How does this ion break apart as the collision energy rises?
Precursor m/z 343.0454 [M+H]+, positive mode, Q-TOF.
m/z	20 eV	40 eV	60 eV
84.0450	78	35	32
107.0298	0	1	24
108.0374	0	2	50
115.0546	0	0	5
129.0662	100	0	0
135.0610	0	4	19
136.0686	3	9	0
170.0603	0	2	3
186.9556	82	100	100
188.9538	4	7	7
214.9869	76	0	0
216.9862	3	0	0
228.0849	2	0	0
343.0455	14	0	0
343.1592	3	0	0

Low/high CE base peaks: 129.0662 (C5H9N2O2+) / 186.9556 (C7H5BrF+).
Which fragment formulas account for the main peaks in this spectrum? 214.9869 C9H9BrF+; 186.9556 C7H5BrF+; 135.0610 C9H8F+; 129.0662 C5H9N2O2+; 84.0450 C4H6NO+. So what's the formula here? C14H16BrFN2O2. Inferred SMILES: CCC(NC(=O)C1CCC(=O)N1)c1cc(F)cc(Br)c1. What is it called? N-[1-(3-bromo-5-fluorophenyl)propyl]-5-oxopyrrolidine-2-carboxamide.
